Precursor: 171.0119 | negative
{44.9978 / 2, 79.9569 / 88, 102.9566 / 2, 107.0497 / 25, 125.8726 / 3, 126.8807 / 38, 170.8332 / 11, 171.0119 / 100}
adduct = [M-H]-
neutral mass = 172.0194
formula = C7H8O3S
diagnostic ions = 79.9569 = SO3 radical anion
class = Benzenesulfonic acids and derivatives
smiles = Cc1ccc(S(=O)(=O)O)cc1
name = P-toluenesulfonic acid
instrument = Orbitrap ID-X
collision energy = merged NCE 20/45/60
